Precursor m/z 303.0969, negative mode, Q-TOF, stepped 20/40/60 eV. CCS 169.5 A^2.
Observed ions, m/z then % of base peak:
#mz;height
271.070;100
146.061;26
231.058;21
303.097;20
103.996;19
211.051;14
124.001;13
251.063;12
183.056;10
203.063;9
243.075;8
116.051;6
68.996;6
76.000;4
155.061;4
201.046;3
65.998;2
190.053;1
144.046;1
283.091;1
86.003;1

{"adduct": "[M-H]-", "neutral_mass": "304.1035", "formula": "C13H15F3N2O3", "fragments": "271.070 C12H10F3N2O2-, 251.063 C12H9F2N2O2-, 231.058 C12H8FN2O2-, 203.063 C11H8FN2O-, 183.056 C11H7N2O-, 146.061 C9H8NO-, 124.001 C3HF3NO-, 103.996 C3F2NO-", "rdbe": "6", "smiles": "N(CC(=O)OC)c1cc(C(=O)NCC(F)(F)F)ccc1C", "name": "methyl 2-({2-methyl-5-[(2,2,2-trifluoroethyl)carbamoyl]phenyl}amino)acetate"}
